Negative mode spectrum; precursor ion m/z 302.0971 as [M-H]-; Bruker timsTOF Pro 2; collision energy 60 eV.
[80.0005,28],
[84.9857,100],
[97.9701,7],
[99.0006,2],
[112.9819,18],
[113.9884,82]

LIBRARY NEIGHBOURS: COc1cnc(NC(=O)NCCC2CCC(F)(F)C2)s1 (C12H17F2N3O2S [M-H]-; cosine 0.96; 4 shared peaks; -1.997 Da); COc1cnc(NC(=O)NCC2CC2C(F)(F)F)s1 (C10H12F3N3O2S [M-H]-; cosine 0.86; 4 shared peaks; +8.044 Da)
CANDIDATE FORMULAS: C15H17N3O2S (+0.8 ppm), C8H20ClFN5O2P (+5.5 ppm), C7H13F4N7O2 (-7.6 ppm); 45 CHNOPSFCl formulas within 10 ppm
FORMULA: C15H17N3O2S
PRECURSOR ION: C15H16N3O2S-
FRAGMENTS: 113.9884 C3H2N2OS-, 112.9819 C3HN2OS-, 97.9701 C3NOS-, 84.9857 C2HN2S-
NAME: 3-(5-methoxy-1,3-thiazol-2-yl)-1-(1,2,3,4-tetrahydronaphthalen-2-yl)urea
SMILES: COc1cnc(NC(=O)NC2CCc3ccccc3C2)s1
